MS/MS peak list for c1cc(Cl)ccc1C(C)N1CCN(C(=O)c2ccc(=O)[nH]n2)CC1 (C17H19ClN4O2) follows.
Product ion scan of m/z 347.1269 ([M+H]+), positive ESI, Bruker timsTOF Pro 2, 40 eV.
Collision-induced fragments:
large [> 30 %]:
103.055 [C8H7+] 139.032 [C8H8Cl+]
medium [5–30 %]:
123.020 [C5H3N2O2+] 166.062 [C7H8N3O2+] 209.104 [C9H13N4O2+]
small [≤ 5 %]:
77.039 [C6H5+] 192.078 [C9H10N3O2+]
